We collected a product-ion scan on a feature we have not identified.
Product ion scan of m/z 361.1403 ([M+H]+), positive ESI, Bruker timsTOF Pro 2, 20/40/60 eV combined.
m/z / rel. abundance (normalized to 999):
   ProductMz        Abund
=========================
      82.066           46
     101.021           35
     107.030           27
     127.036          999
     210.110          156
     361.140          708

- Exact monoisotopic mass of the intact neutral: 360.1319
- What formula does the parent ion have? C16H23F2N2O3S+
- Precursor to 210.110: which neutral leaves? C4H9NO3S
- Best-fit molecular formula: C16H22F2N2O3S
- Rings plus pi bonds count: 6
- Tentative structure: CCS(=O)(=O)CC(=O)NC1CCN(Cc2ccc(F)c(F)c2)CC1
- Give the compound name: N-{1-[(3,4-difluorophenyl)methyl]piperidin-4-yl}-2-(ethanesulfonyl)acetamide
